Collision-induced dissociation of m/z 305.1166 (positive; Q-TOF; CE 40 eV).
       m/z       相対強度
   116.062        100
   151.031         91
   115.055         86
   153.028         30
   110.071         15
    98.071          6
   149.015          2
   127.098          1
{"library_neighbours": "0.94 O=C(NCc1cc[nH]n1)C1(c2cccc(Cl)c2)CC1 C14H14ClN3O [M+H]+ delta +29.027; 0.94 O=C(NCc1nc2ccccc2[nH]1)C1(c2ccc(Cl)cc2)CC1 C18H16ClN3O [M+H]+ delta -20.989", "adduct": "[M+H]+", "formula": "C15H17ClN4O", "smiles": "Cc1nnc(CNC(=O)C2(c3ccc(Cl)cc3)CC2)n1C"}
